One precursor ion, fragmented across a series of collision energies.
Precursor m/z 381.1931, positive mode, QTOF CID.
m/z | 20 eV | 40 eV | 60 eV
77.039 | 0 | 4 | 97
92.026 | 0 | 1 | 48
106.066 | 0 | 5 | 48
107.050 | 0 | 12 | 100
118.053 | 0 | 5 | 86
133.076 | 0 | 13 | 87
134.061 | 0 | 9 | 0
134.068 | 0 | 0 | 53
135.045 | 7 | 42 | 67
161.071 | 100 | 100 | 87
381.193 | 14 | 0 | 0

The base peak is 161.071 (C9H9N2O+) when the collision energy is low and 107.050 (C7H7O+) when it is high.
adduct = [M+H]+
fragments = 161.071 C9H9N2O+, 135.045 C8H7O2+, 133.076 C8H9N2+, 118.053 C7H6N2+, 107.050 C7H7O+, 106.066 C7H8N+, 77.039 C6H5+
formula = C21H24N4O3
name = N-cyclopropyl-5-[4-(3-methoxybenzoyl)piperazine-1-carbonyl]pyridin-2-amine
smiles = COc1cccc(C(=O)N2CCN(C(=O)c3ccc(NC4CC4)nc3)CC2)c1
